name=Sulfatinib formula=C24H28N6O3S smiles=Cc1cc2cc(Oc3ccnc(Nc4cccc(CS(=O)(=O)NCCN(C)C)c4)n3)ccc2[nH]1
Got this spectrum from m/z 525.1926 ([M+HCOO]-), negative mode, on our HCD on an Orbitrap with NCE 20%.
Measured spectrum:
| m/z | rel. int. | ion |
|---|---|---|
| 63.9620 | 14 | O2S- |
| 325.1073 | 4 |  |
| 326.1163 | 5 |  |
| 327.1238 | 40 |  |
| 341.1030 | 9 |  |
| 359.1133 | 4 |  |
| 479.1856 | 100 | C24H27N6O3S- |
